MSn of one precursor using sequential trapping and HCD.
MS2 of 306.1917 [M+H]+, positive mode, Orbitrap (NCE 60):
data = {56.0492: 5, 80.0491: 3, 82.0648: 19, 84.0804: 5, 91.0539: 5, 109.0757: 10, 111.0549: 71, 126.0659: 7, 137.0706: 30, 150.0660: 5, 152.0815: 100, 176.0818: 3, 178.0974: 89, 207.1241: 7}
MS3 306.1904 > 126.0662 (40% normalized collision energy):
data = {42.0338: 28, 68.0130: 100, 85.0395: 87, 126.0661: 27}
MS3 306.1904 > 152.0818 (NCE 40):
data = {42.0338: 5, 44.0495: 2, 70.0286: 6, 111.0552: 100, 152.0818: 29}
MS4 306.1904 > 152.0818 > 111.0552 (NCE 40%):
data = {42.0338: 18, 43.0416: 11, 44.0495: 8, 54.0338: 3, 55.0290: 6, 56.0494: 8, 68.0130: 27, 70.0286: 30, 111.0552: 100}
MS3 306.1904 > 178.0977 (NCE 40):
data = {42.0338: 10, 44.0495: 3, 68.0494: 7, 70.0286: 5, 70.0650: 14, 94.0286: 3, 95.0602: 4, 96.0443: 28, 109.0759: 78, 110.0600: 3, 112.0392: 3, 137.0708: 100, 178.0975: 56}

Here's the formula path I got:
C15H24N5O2+ -(C10H16N2O)-> C5H8N3O+
C15H24N5O2+ -(C8H14N2O)-> C7H10N3O+ -(C2H3N)-> C5H7N2O+
C15H24N5O2+ -(C6H12N2O)-> C9H12N3O+
{"formula": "C15H23N5O2", "smiles": "COc1cc(N2CCN(CC(=O)N3CCCC3)CC2)ncn1"}
